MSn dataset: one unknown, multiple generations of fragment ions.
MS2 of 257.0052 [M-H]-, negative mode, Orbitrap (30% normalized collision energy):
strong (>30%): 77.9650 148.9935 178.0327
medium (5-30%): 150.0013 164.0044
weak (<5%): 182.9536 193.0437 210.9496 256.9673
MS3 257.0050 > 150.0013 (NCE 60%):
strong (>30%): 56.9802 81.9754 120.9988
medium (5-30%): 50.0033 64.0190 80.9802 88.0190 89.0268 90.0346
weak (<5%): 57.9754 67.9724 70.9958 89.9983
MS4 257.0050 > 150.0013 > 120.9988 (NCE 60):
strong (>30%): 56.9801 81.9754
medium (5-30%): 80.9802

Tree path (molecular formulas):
C9H9N2O3S2- -(C2H5NO2S)-> C7H4NOS- -(CHO)-> C6H3NS-
Deduce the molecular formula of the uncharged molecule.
C9H10N2O3S2
Canonical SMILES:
CCOc1ccc2nc(S(N)(=O)=O)sc2c1
Which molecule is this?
ethoxzolamide
